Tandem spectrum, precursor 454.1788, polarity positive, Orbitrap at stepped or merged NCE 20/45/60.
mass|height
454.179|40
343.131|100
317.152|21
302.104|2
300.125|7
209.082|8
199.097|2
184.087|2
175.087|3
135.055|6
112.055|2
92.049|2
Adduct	[M+H]+
Neutral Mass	453.1713
Precursor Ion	C25H21FN7O+
Fragments	343.131 C19H15N6O+, 209.082 C12H9N4+, 135.055 C7H7N2O+
Formula	C25H20FN7O
Rdbe	19
Groups	aniline nitrogen; urea; benzene ring; pyrazole; pyrimidine; aryl fluoride
Smiles	c1(Nc2cccc(NC(=O)Nc3cccc(F)c3)c2)ncnc2cc(-c3cnn(C)c3)ccc12
Name	SP-96
